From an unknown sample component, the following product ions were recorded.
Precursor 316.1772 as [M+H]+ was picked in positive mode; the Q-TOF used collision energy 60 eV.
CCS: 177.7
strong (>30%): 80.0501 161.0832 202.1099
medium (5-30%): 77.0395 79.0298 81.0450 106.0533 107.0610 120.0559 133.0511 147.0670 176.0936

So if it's [M+H]+, the molecule itself is 316.1772 - 1.0073 = 315.1699 Da.
Got 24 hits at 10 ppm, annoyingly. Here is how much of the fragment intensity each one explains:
C16H21N5O2 +1.3 ppm, 98%
C14H26N3O3P -4.0 ppm, 34%
C14H20F3N5 +9.0 ppm, 64%
Given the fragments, C16H21N5O2 is the most plausible formula (+1.3 ppm; RDBE 9).
My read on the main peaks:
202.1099 C10H12N5+, loss of C6H10O2
176.0936 C8H10N5+, loss of C8H12O2
161.0832 C8H9N4+, loss of C8H13NO2
80.0501 C5H6N+, loss of C11H16N4O2
77.0395 C6H5+, loss of C10H17N5O2
Which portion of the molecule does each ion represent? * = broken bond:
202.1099 *CC(*)Nc1ccc2nnc(C3CC3)n2n1
176.0936 *Nc1ccc2nnc(C3CC3)n2n1
161.0832 *c1ccc2nnc(C3CC3)n2n1
Candidate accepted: OC1CC(Nc2ccc3nnc(C4CC4)n3n2)C12CCOCC2, C16H21N5O2.
